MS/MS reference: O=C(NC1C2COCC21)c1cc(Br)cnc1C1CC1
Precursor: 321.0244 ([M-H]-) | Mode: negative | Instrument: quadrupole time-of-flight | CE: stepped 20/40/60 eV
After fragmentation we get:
321.025 539
291.014 547
195.977 258
78.919 999
Ion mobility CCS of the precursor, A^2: 171.4
